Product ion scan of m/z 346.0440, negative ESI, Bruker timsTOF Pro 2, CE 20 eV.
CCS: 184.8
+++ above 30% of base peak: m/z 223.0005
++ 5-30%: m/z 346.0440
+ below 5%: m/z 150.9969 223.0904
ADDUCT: [M-H]-
FORMULA: C14H13N5O2S2
FRAGMENTS: 223.0005 C9H7N2OS2-, 150.9969 C6H3N2OS-
RDBE: 11
GROUPS: amide; thiophene; pyrazole; thiazole
NAME: N-(4-{[(1-methyl-1H-pyrazol-3-yl)carbamoyl]methyl}-1,3-thiazol-2-yl)thiophene-2-carboxamide
SMILES: O=C(Nc1nc(CC(=O)Nc2ccn(C)n2)cs1)c1cccs1
